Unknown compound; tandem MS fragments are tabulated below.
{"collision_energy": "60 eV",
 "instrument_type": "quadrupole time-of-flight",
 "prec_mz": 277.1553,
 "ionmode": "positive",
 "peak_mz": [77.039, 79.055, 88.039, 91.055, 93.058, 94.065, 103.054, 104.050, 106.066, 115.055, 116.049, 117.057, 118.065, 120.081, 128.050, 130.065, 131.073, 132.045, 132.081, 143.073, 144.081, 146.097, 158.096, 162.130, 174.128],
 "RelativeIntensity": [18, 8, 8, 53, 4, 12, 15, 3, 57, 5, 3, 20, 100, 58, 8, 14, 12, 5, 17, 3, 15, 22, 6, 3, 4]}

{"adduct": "[M+H]+", "formula": "C15H20N2O3", "smiles": "c12ccccc1N(C(=O)CNC(=O)OC)CCCC2C"}
